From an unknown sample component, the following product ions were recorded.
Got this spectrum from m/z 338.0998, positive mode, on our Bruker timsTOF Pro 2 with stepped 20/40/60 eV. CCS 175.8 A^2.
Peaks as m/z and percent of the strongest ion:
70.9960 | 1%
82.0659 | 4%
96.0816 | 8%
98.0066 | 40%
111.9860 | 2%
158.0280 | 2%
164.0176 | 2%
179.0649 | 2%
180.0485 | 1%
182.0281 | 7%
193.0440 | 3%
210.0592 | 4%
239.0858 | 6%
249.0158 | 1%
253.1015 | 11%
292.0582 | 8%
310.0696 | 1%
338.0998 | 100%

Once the [M+H]+ adduct is accounted for, M = 338.0998 - 1.0073 = 337.0925 Da.
Accurate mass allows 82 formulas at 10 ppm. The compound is C15H19N3O2S2 (+1.9 ppm, 8 rings plus double bonds).
Fragment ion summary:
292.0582 C13H14N3OS2+, loss of ethanol (C2H6O)
253.1015 C12H17N2O2S+, loss of C3H3NS
239.0858 C11H15N2O2S+, loss of C4H5NS
210.0592 C10H12NO2S+, loss of C5H8N2S
193.0440 C9H9N2OS+, loss of C6H11NOS
182.0281 C8H8NO2S+, loss of C7H12N2S
98.0066 C4H4NS+, loss of C11H16N2O2S
96.0816 C6H10N+, loss of C9H10N2O2S2
82.0659 C5H8N+, loss of C10H12N2O2S2
Cleaved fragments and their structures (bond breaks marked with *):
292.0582 *C(=O)c1csc(C2CCN(Cc3cncs3)CC2)n1
253.1015 *CN1CCC(c2nc(C(=O)OCC)cs2)CC1
239.0858 *N1CCC(c2nc(C(=O)OCC)cs2)CC1
193.0440 *C(=O)c1csc(C2CCN(*)CC2)n1
Our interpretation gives ethyl 2-{1-[(1,3-thiazol-5-yl)methyl]piperidin-4-yl}-1,3-thiazole-4-carboxylate (C15H19N3O2S2): CCOC(=O)c1csc(C2CCN(Cc3cncs3)CC2)n1
